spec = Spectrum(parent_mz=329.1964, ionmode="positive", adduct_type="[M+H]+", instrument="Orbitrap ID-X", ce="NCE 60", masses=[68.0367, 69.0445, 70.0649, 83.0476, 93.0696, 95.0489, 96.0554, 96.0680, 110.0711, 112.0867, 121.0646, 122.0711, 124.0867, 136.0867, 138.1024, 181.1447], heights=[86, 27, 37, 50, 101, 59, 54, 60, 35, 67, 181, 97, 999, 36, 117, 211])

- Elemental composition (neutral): C18H24N4O2
- Molecular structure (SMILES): CCn1ccnc1N1CCN(C(=O)C(C)Oc2ccccc2)CC1
